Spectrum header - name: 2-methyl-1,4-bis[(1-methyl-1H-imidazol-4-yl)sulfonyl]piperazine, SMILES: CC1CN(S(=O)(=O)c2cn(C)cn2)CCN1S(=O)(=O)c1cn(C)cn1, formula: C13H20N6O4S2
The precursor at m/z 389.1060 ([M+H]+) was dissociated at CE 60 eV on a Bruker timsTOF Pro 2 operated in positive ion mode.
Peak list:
strong (>30%): 81.046 [C4H5N2+] 82.053 [C4H6N2+] 145.007 [C4H5N2O2S+] 99.092 [C5H11N2+] 83.061 [C4H7N2+]
medium (5-30%): 95.061 [C5H7N2+] 84.069 174.033 [C5H8N3O2S+] 97.076 [C5H9N2+] 70.066 [C4H8N+] 188.049 [C6H10N3O2S+] 97.040 147.025 229.074 [C8H13N4O2S+] 113.017 [C4H5N2S+]
weak (<5%): 98.071
Collision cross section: 180.1
